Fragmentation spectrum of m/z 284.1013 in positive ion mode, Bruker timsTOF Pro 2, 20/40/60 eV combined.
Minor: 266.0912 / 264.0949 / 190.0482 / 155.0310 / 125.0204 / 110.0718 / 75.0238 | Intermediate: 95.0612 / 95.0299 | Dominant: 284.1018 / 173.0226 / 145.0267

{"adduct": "[M+H]+", "fragments": "266.0912 C13H11F3N3+, 264.0949 C13H12F2N3O+, 173.0226 C8H4F3O+, 145.0267 C7H4F3+", "formula": "C13H12F3N3O", "rdbe": "8", "groups": "amide, benzene ring, pyrazole, trifluoromethyl", "smiles": "C(F)(F)(F)c1cccc(C(=O)Nc2c(C)n[nH]c2C)c1", "name": "N-(3,5-dimethyl-1H-pyrazol-4-yl)-3-(trifluoromethyl)benzamide"}
